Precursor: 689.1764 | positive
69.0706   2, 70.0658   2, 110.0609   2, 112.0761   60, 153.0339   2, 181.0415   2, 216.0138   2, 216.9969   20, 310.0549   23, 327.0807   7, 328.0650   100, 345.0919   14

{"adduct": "[2M+H]+", "formula": "C14H17FN2O5S", "smiles": "Cc1cc(S(=O)(=O)NCC2(CC(N)=O)CC2)cc(C(=O)O)c1F", "name": "5-({[1-(carbamoylmethyl)cyclopropyl]methyl}sulfamoyl)-2-fluoro-3-methylbenzoic acid", "instrument": "Bruker timsTOF Pro 2", "collision_energy": "40 eV", "ccs": "243.8"}
